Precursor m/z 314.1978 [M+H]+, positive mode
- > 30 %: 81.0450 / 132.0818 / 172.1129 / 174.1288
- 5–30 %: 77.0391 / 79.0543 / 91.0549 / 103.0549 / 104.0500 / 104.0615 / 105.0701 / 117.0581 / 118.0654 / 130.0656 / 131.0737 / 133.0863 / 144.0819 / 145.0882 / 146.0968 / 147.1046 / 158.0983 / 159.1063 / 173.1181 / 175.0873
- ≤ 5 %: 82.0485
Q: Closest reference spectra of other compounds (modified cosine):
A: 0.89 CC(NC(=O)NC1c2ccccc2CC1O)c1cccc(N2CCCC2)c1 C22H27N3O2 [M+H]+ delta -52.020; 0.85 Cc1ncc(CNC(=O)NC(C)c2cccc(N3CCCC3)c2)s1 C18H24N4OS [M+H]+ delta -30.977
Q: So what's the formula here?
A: C17H23N5O
Q: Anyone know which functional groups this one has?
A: aniline nitrogen; urea; benzene ring; pyrrolidine; pyrazole
Q: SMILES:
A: CC(NC(=O)NCc1cc[nH]n1)c1cccc(N2CCCC2)c1
Q: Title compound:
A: 3-[(1H-pyrazol-3-yl)methyl]-1-{1-[3-(pyrrolidin-1-yl)phenyl]ethyl}urea
Q: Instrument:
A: Bruker timsTOF Pro 2
Q: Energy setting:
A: 60 eV
Q: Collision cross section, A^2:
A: 168.5
